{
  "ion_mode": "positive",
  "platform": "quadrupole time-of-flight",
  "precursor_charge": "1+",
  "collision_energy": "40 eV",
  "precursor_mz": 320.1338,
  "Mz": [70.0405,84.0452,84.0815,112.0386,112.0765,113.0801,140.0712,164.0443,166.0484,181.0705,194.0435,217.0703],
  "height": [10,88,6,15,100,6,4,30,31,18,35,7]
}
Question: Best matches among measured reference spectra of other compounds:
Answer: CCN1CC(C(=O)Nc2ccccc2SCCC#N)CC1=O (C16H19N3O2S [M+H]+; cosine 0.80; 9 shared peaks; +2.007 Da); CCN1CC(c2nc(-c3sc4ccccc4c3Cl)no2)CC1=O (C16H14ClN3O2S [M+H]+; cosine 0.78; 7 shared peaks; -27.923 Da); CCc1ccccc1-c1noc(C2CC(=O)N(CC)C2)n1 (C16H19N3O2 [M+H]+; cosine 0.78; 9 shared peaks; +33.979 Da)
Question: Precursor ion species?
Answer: [M+H]+
Question: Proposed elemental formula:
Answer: C12H16F3N5O2
Question: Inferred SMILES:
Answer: CCN1CC(C(=O)NCC(n2cncn2)C(F)(F)F)CC1=O
